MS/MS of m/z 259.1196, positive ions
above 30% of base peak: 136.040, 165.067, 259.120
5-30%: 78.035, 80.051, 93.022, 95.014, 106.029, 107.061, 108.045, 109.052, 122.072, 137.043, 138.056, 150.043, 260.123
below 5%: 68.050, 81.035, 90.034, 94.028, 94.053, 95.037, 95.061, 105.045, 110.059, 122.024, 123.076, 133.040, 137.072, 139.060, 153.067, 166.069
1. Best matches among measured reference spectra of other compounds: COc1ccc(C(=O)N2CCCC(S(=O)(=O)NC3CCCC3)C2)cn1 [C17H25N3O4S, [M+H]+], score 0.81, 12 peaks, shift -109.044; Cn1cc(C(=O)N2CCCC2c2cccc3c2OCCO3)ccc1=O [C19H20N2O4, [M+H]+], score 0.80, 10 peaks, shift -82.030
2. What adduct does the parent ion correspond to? [M+H]+
3. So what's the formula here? C13H14N4O2
4. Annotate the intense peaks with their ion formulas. 165.067 C8H9N2O2+; 138.056 C7H8NO2+; 136.040 C7H6NO2+; 122.072 C6H8N3+; 108.045 C6H6NO+
5. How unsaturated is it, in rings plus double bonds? 9
6. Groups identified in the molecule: amide; methoxy; pyridine; pyrazole
7. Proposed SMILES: COc1ccc(C(=O)N2CCc3[nH]ncc3C2)cn1
8. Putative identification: 2-methoxy-5-{1H,4H,5H,6H,7H-pyrazolo[4,3-c]pyridine-5-carbonyl}pyridine
9. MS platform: Bruker timsTOF Pro 2
10. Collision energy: stepped 20/40/60 eV
11. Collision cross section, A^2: 162.9
